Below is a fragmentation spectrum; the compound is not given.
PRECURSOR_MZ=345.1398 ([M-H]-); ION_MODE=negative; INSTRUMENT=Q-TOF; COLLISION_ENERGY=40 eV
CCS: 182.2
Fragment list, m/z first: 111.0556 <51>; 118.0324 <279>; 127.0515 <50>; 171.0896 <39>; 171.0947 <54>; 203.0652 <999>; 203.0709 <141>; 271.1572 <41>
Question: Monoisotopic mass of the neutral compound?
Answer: 346.1463
Question: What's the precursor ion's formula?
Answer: C17H21N4O2S-
Question: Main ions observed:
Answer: 203.0652 C11H11N2S-; 127.0515 C5H7N2O2-; 111.0556 C5H7N2O-
Question: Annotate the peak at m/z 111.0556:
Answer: C5H7N2O-
Question: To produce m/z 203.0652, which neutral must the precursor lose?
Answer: C6H10N2O2
Question: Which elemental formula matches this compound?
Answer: C17H22N4O2S
Question: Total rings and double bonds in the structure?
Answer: 9
Question: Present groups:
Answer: amide, thioether, benzene ring, imidazole
Question: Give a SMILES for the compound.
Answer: CCNC(=O)CNC(=O)CSc1nccn1-c1ccc(C)cc1C
Question: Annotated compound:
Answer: 2-(2-{[1-(2,4-dimethylphenyl)-1H-imidazol-2-yl]sulfanyl}acetamido)-N-ethylacetamide
